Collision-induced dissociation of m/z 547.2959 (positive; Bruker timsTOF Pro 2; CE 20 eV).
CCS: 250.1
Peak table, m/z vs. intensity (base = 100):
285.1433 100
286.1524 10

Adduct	[2M+Na]+
Formula	C12H18N6O
Precursor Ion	C24H36N12NaO2+
